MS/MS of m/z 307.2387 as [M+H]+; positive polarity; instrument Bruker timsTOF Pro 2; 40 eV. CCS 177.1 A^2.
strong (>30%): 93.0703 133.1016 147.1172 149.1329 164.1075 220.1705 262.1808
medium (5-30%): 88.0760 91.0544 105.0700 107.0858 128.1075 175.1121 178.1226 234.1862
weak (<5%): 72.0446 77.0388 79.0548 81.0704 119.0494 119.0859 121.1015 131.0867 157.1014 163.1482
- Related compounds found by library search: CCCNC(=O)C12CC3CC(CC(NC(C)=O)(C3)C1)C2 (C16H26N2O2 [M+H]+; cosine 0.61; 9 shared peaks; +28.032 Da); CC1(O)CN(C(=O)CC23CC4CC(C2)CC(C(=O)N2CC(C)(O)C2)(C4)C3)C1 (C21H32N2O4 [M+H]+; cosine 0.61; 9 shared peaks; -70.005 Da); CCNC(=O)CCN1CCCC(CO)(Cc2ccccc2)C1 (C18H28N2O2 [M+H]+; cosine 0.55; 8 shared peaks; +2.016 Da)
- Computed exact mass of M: 306.2307
- Formula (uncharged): C18H30N2O2
- Peak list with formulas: 262.1808 C16H24NO2+, 220.1705 C14H22NO+, 164.1075 C10H14NO+
- In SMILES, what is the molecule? CCNC(=O)CC12CC3CC(C1)CC(CC(=O)NCC)(C3)C2
